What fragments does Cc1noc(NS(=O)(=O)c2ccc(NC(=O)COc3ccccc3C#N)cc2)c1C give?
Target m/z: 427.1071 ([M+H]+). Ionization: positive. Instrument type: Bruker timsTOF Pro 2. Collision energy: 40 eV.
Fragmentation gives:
Big peaks, >30% | 132.0449,133.0527,251.0828
Mid-size peaks, 5-30% | 86.0601,104.0494,112.0637,113.0710,148.0399,149.0477,223.0873,267.0769
Small peaks, <5% | 96.0450,105.0569,108.0449,157.0412,208.0767
